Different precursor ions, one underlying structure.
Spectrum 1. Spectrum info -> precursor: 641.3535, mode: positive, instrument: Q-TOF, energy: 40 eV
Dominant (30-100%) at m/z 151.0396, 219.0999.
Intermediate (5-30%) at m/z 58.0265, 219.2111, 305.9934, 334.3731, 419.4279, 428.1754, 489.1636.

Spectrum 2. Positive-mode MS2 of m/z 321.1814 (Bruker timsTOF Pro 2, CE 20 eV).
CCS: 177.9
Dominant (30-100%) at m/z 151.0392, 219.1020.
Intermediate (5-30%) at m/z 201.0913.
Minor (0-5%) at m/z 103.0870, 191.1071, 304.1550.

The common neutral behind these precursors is 320.1731 from 641.3535 as [2M+H]+; 320.1741 from 321.1814 as [M+H]+.
1. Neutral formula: C17H24N2O4
2. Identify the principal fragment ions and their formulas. from the [M+H]+ precursor, 219.1020 C13H15O3+, 201.0913 C13H13O2+, 151.0392 C8H7O3+
3. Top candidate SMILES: C(N)(=O)CCN(C)C(=O)c1ccc(OC)cc1OC1CCCC1
